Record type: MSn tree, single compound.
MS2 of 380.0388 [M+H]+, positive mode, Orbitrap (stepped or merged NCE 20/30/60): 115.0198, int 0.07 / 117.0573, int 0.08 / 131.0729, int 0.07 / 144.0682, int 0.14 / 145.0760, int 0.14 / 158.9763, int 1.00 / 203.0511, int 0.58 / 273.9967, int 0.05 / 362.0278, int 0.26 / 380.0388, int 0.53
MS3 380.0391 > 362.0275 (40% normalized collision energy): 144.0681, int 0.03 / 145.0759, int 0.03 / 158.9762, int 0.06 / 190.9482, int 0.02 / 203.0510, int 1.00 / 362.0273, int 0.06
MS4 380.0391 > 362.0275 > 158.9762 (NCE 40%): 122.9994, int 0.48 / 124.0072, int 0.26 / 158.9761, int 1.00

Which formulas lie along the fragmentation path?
C17H16Cl2N3OS+ -(H2O)-> C17H14Cl2N3S+ -(C10H9N3S)-> C7H5Cl2+
Elemental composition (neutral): C17H15Cl2N3OS. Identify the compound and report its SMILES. Clc1cccc(Cl)c1CSc1nnc(C(O)c2ccccc2)n1C.
